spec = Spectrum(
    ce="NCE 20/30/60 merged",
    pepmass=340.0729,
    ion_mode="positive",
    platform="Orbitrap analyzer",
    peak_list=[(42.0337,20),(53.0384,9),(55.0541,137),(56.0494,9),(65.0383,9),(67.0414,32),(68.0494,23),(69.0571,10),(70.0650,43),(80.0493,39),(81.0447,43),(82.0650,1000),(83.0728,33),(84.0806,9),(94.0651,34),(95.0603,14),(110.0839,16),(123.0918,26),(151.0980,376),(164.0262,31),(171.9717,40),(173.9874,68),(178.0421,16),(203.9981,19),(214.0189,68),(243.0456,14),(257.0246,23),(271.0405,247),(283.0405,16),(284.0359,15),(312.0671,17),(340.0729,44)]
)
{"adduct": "[M+H]+", "formula": "C14H15Cl2N5O", "precursor_ion": "C14H16Cl2N5O+", "smiles": "O=C(CN1CCC(n2ccnn2)C1)Nc1ccc(Cl)cc1Cl"}
